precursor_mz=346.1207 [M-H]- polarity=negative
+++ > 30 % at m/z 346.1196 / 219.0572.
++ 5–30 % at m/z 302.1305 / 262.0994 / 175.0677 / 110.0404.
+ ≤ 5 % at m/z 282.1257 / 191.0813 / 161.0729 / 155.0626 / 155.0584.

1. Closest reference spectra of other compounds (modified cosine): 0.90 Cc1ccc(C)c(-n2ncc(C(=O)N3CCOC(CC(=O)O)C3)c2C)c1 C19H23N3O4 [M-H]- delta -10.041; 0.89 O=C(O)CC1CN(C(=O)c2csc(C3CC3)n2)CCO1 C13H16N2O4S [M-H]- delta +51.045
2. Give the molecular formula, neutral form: C17H18FN3O4
3. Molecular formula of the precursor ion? C17H17FN3O4-
4. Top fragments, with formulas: 302.1305 C16H17FN3O2-, 262.0994 C13H13FN3O2-, 175.0677 C10H8FN2-
5. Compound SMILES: Cc1c(C(=O)N2CCOC(CC(=O)O)C2)cnn1-c1ccccc1F
6. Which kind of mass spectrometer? Bruker timsTOF Pro 2
7. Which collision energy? 20 eV
8. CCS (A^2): 187.3
